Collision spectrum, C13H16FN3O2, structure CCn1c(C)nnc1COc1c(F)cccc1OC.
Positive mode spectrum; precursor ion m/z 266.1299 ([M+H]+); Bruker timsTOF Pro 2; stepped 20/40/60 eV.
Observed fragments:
Major: 125.096, 124.088, 97.064
Moderate: 246.124, 266.130
Minor: 214.098
